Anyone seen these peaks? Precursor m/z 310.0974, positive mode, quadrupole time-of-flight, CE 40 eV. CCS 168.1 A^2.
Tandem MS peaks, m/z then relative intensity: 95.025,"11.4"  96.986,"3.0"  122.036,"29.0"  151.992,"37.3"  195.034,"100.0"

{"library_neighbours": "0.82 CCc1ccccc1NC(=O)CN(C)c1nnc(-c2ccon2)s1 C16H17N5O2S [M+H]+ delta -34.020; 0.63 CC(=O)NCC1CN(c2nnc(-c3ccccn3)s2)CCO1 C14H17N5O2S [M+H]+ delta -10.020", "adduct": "[M+H]+", "neutral_mass": "309.0896", "formula": "C12H15N5O3S", "fragments": "195.034 C7H7N4OS+; 151.992 C5H2N3OS+", "smiles": "CN(CC(=O)N1CCOCC1)c1nnc(-c2ccon2)s1"}
